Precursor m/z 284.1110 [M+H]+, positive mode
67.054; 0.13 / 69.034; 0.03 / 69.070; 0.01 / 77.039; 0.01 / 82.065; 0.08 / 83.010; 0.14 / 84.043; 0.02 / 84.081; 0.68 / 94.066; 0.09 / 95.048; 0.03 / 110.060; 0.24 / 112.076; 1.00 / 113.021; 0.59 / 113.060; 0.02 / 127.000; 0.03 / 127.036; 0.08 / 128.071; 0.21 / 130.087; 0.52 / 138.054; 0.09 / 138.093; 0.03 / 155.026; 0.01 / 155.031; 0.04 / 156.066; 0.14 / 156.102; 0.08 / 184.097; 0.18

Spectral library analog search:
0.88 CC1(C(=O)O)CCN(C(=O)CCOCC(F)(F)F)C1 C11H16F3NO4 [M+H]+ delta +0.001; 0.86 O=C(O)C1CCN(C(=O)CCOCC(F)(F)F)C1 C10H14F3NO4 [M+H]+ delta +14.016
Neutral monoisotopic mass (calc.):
283.1031
Which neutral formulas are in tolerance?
C9H19ClFN5S (+1.2 ppm), C11H16F3NO4 (+2.1 ppm), C12H12F3N5 (-2.7 ppm), C9H13N7O4 (+2.9 ppm), C12H17F4NS (+6.9 ppm); 23 CHNOPSFCl formulas within 10 ppm
Formula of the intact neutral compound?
C11H16F3NO4
Annotated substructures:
carboxylic acid; amide; piperidine; trifluoromethyl
Name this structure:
1-[3-(2,2,2-trifluoroethoxy)propanoyl]piperidine-4-carboxylic acid
What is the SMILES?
O=C(O)C1CCN(C(=O)CCOCC(F)(F)F)CC1
Instrument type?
Bruker timsTOF Pro 2
Energy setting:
40 eV
CCS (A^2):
158.0
